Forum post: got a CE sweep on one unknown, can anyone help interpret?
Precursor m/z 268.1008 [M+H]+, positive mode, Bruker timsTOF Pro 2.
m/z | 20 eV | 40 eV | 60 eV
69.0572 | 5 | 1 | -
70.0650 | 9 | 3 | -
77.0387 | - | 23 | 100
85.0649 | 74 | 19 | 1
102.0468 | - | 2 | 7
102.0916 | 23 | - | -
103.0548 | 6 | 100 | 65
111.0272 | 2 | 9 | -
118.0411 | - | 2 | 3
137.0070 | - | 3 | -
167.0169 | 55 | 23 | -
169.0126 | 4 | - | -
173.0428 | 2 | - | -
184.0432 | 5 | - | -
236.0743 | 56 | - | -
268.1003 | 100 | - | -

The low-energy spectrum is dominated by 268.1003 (C13H18NO3S+), the high-energy spectrum by 77.0387 (C6H5+).
Question: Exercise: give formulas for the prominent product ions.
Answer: 236.0743 C12H14NO2S+; 167.0169 C8H7O2S+; 103.0548 C8H7+; 102.0916 C5H12NO+; 85.0649 C5H9O+; 77.0387 C6H5+
Question: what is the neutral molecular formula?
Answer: C13H17NO3S
Question: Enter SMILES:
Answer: C1(OC)CC(NC2CS(=O)(=O)c3ccccc32)C1
Question: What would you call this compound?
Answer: 3-[(3-methoxycyclobutyl)amino]-2,3-dihydro-1lambda6-benzothiophene-1,1-dione
